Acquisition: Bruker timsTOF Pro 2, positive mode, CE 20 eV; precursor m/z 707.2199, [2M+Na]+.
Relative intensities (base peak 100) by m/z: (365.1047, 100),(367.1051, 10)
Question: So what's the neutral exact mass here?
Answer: 342.1150
Question: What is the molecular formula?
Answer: C17H18N4O2S
Question: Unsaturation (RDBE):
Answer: 11
